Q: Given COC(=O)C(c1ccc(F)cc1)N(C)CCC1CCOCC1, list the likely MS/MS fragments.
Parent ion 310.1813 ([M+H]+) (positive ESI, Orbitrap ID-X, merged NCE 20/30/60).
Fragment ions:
{"peaks": [[91.0539,5,"C7H7+"],[109.0445,33,"C7H6F+"],[111.0602,5,"C7H8F+"],[113.0961,29,"C7H13O+"],[123.0239,3,"C7H4FO+"],[139.0552,100,"C8H8FO+"],[142.1227,6,"C8H16NO+"],[167.0504,51,"C9H8FO2+"],[310.1813,36,"C17H25FNO3+"]]}
